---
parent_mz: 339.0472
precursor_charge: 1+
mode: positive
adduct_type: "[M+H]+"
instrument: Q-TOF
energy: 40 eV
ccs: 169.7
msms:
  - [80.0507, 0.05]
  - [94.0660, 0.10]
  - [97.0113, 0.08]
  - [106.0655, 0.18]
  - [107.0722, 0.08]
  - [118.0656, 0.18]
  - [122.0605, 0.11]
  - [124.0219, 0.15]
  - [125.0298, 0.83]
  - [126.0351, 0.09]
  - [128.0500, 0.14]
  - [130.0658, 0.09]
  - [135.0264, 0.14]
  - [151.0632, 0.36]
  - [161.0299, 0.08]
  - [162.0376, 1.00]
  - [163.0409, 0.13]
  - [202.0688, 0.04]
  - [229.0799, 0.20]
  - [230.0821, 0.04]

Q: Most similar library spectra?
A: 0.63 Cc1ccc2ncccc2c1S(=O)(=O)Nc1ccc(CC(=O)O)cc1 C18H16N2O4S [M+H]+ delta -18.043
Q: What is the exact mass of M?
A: 338.0395
Q: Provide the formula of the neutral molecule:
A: C14H14N2O4S2
Q: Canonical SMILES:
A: O=C(O)Cc1cccc(NS(=O)(=O)c2cnc(C3CC3)s2)c1
